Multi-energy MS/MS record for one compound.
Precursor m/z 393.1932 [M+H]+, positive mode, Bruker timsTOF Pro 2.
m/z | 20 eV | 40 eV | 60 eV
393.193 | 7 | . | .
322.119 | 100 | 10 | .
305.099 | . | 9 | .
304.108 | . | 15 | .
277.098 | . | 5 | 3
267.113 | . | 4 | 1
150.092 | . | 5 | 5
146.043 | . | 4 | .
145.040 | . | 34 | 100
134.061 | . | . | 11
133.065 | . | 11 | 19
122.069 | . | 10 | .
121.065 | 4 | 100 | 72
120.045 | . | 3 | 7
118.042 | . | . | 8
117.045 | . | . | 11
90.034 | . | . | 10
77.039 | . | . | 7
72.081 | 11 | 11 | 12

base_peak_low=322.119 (C18H16N3O3+); base_peak_high=145.040 (C8H5N2O+)
Molecular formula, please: C22H24N4O3. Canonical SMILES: COc1ccc(C(CNC(=O)c2nc3ccccc3c(=O)[nH]2)N2CCCC2)cc1. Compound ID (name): N-[2-(4-methoxyphenyl)-2-(pyrrolidin-1-yl)ethyl]-4-oxo-3,4-dihydroquinazoline-2-carboxamide.
